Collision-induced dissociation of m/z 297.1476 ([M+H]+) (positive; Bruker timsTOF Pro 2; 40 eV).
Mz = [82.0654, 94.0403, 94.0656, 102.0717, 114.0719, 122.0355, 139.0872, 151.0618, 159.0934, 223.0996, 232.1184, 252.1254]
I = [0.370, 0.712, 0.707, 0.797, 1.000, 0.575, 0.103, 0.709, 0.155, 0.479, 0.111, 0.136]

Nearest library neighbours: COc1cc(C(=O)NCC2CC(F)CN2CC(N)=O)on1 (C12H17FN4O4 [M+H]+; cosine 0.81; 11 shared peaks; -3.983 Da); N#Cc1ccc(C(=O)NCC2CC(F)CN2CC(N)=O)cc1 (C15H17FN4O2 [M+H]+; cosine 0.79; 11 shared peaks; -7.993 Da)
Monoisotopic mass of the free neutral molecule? 296.1397
Which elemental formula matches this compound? C12H17FN6O2
Major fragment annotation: 114.0719 C6H9FN+, 102.0717 C5H9FN+, 94.0403 C4H4N3+
Report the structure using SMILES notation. NC(=O)CN1CC(F)CC1CNC(=O)c1nccnc1N
Common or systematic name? 3-amino-N-{[(2S,4S)-1-(carbamoylmethyl)-4-fluoropyrrolidin-2-yl]methyl}pyrazine-2-carboxamide
